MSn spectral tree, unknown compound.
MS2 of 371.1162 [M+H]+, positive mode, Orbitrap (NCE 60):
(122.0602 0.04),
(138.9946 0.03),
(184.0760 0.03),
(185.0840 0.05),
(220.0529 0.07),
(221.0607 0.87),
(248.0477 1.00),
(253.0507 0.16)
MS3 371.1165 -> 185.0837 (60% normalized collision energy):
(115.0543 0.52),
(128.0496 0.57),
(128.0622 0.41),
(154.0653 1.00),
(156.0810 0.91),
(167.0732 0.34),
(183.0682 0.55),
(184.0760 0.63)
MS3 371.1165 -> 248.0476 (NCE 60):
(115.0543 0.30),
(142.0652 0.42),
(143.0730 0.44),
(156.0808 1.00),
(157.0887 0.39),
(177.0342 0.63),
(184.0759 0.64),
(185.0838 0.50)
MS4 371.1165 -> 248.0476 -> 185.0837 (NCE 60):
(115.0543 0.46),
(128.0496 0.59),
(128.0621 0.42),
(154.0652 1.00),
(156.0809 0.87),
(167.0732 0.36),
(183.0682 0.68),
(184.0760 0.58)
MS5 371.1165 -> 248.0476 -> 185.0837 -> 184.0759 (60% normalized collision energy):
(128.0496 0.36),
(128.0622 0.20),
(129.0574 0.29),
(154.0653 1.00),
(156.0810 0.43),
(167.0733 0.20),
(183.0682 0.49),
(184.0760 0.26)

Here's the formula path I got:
C20H20ClN2O3+ -(C7H9NO)-> C13H11ClNO2+ -(CClO)-> C12H11NO+ -(H)-> C12H10NO+
Empirical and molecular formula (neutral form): C20H19ClN2O3. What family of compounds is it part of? Anilides. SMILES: COc1ccc(NC(=O)c2ccc(NC3=C(C)C(=O)CC3)c(Cl)c2)cc1.
